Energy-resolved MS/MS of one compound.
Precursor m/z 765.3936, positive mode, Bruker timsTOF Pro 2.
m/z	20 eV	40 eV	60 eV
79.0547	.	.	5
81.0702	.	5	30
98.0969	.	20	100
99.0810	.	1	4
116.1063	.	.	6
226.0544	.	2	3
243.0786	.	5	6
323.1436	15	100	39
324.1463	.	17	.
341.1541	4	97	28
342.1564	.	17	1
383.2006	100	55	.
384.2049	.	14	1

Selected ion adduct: [2M+H]+
Provide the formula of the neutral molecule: C19H30N2O4S
Annotated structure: CNS(=O)(=O)c1ccc(CCC(=O)NC2CC(OC(C)C)C2(C)C)cc1
